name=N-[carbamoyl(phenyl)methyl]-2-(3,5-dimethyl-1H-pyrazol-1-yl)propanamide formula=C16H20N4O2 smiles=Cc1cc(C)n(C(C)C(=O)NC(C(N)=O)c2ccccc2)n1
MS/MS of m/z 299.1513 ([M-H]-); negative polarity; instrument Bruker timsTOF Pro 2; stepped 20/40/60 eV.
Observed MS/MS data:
abundant (over 30%) at m/z 95.0623 [C5H7N2-]	256.1456 [C15H18N3O-].
less abundant (5 to 30%) at m/z 121.0777 [C7H9N2-]	160.0759 [C10H10NO-].
low abundance (up to 5%) at m/z 77.0411 [C6H5-]	132.0438	149.0726 [C8H9N2O-].
